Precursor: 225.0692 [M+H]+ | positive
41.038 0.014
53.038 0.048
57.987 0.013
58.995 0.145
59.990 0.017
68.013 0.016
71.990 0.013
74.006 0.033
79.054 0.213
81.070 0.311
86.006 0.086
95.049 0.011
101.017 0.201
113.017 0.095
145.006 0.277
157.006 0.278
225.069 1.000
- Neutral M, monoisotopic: 224.0619
- Which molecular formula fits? C10H12N2O2S
- Single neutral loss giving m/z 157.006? C5H8
- Give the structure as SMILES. O=C(O)c1cnc(N2CC3CCC2C3)s1
- MS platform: Orbitrap ID-X, MSn scans merged into one pseudo-MS2
- Which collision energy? NCE 20/40/45/60 merged
